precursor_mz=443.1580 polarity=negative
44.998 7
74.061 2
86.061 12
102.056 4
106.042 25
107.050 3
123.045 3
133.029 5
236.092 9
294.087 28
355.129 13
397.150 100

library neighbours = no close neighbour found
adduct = [M+HCOO]-
formula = C20H22N4O5
precursor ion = C21H23N4O7-
fragments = 397.150 C20H21N4O5-; 294.087 C16H12N3O3-; 86.061 C4H8NO-
smiles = CN(C)C(=O)COC(=O)Cc1ccc(OC(=O)c2ccc(N=C(N)N)cc2)cc1
name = Camostat Mesilate
instrument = Orbitrap ID-X
collision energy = NCE 15/20/60 merged
